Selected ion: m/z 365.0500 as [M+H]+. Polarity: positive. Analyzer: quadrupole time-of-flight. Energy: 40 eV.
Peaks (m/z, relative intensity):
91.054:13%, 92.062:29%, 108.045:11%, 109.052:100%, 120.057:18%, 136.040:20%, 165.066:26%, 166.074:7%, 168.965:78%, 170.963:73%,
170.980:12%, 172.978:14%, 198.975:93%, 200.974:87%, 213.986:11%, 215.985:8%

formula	C16H17BrN2O3
smiles	COc1ccc(Br)cc1CN(C)C(=O)c1ccn(C)c(=O)c1
